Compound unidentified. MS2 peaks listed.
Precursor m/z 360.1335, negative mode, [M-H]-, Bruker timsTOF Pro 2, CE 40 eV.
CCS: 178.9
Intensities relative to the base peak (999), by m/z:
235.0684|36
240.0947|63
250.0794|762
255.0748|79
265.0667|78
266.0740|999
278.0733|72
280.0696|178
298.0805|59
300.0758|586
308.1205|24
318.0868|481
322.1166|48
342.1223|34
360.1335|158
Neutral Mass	361.1402
Precursor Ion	C19H17F3N3O-
Fragments	318.0868 C16H11F3N3O-; 300.0758 C16H9F3N3-; 266.0740 C15H9FN3O-
Neutral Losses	C3H6 (propene) to 318.0868
Formula	C19H18F3N3O
Rdbe	11
Groups	amide; benzene ring; imidazole; aryl fluoride
Smiles	Cc1cccc(-c2nc3cc(F)ccc3n2C(C)C)c1NC(=O)C(F)F
Name	2,2-difluoro-N-{2-[5-fluoro-1-(propan-2-yl)-1H-1,3-benzodiazol-2-yl]-6-methylphenyl}acetamide
